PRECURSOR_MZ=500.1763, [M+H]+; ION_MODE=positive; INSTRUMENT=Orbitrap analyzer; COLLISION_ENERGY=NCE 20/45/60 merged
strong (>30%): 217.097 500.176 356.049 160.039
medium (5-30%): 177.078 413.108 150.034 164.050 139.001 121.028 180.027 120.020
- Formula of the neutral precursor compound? C24H26FN5O4S
- Title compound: N-(2-FLUOROPHENYL)-5-[(4-{[3-(MORPHOLIN-4-YL)PROPYL]CARBAMOYL}PHENOXY)METHYL]-1,3,4-THIADIAZOLE-2-CARBOXAMIDE
- 2D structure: O=C(NCCCN1CCOCC1)c1ccc(OCc2nnc(C(=O)Nc3ccccc3F)s2)cc1
